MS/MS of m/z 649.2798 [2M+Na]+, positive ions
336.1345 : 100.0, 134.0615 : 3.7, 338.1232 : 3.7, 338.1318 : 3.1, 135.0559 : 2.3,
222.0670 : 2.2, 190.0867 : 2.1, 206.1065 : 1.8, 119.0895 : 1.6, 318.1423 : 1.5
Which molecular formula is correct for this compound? C14H23N3O3S
Formula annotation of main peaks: 134.0615 C8H8NO+
What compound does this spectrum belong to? 2-[(3-cyclopentanecarbonyl-1,3-thiazolidin-4-yl)formamido]-N,N-dimethylacetamide
Output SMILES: N(C)(C)C(=O)CNC(=O)C1CSCN1C(=O)C1CCCC1
Instrument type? Bruker timsTOF Pro 2
Energy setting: 60 eV
Collision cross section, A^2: 243.6
